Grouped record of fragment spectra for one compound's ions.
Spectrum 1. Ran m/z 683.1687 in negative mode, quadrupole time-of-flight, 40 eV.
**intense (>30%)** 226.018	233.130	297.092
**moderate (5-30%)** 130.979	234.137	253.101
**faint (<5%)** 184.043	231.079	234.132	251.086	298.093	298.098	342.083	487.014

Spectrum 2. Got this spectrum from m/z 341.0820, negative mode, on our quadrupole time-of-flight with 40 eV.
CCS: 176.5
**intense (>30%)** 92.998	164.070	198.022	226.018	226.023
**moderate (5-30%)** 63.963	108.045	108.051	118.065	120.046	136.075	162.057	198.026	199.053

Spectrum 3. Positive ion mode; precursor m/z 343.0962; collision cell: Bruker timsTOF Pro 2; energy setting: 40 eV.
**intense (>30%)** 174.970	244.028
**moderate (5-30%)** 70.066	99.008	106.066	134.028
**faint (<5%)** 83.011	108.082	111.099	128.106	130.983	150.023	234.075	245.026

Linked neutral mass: 342.0880 from 683.1687 as [2M-H]-, 342.0893 from 341.0820 as [M-H]-, 342.0889 from 343.0962 as [M+H]+
Q: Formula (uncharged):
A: C14H18N2O6S
Q: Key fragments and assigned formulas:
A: from the [M-H]- precursor, 226.018 C9H8NO4S-, 198.022 C8H8NO3S-, 136.075 C8H10NO-, 92.998 C5HO2-, 63.963 O2S-
Q: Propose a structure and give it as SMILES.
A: O=C(O)c1ccc(S(=O)(=O)N2CCCC2C(=O)N2CCCC2)o1
